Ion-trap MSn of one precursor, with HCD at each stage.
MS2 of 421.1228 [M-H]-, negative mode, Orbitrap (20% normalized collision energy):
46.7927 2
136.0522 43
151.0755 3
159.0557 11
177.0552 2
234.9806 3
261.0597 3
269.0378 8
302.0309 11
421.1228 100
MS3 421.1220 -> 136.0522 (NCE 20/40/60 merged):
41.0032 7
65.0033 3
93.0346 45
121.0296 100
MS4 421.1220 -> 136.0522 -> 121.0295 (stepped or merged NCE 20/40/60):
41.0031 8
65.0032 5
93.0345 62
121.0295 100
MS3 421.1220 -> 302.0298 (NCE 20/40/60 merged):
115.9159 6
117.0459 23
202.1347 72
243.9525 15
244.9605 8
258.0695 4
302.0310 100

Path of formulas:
C23H21N2O4S- -(C15H13N2O2S)-> C8H8O2- -(CH3)-> C7H5O2-
{"formula": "C23H22N2O4S", "smiles": "c1c(NC(=O)Cc2ccc(OC)c(OC)c2)ccc2c1N(C(=O)c1cccs1)CC2"}
